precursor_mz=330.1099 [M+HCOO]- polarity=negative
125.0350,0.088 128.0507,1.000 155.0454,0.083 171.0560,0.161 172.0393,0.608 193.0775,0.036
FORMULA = C15H15N3O3
SMILES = NC(=O)C1COCCN1C(=O)c1ccc2ncccc2c1
INSTRUMENT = Bruker timsTOF Pro 2
COLLISION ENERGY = 40 eV
CCS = 171.9
